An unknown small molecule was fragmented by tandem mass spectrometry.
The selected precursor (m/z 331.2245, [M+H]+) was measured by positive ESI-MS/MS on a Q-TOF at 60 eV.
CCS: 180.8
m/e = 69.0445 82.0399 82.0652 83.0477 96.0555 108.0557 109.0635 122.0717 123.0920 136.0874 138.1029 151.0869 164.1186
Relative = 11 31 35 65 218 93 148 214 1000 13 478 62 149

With [M+H]+ as the ion type, we get M = 331.2245 - 1.0073 = 330.2172.
18 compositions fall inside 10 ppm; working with C17H26N6O (+1.3 ppm; RDBE 8).
Main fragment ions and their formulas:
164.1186 C9H14N3+, loss of C8H13N3O
151.0869 C8H11N2O+, loss of C9H16N4
138.1029 C7H12N3+, loss of C10H15N3O
123.0920 C7H11N2+, loss of C10H16N4O
122.0717 C6H8N3+, loss of C11H19N3O
108.0557 C5H6N3+, loss of C12H21N3O
96.0555 C4H6N3+, loss of C13H21N3O
The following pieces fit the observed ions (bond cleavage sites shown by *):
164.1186 *C(C)c1nnc2n1CCCCC2
151.0869 *C(=O)Cc1c(C)nn(C)c1C
138.1029 *c1nnc2n1CCCCC2
123.0920 *Cc1c(C)nn(C)c1C
Candidate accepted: Cc1nn(C)c(C)c1CC(=O)NC(C)c1nnc2n1CCCCC2, C17H26N6O.
